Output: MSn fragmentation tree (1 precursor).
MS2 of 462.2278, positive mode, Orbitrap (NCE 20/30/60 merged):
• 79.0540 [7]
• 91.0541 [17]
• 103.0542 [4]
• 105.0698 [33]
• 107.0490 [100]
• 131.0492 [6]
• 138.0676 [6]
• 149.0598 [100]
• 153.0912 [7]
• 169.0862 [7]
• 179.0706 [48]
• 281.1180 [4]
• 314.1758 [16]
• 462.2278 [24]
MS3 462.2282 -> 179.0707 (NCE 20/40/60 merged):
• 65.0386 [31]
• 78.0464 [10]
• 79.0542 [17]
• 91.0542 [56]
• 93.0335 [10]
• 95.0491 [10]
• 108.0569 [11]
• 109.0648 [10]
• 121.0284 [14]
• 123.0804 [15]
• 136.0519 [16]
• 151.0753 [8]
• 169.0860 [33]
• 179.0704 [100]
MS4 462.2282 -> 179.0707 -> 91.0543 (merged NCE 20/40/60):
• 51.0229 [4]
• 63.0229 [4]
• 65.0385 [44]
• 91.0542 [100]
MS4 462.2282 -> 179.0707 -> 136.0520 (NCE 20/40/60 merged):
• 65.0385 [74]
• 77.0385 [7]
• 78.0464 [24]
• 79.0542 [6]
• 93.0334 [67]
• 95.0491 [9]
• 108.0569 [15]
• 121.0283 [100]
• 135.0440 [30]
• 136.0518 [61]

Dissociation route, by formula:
C28H32NO5+ -(C18H21NO2)-> C10H11O3+ -(C3H4O3)-> C7H7+
C28H32NO5+ -(C18H21NO2)-> C10H11O3+ -(C2H3O)-> C8H8O2+
Determine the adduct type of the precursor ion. [M+H]+. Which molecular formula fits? C28H31NO5. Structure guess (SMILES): COc1cc(C(=O)N(CCCc2ccccc2)Cc2ccc(CC(=O)O)cc2)cc(OC)c1C.
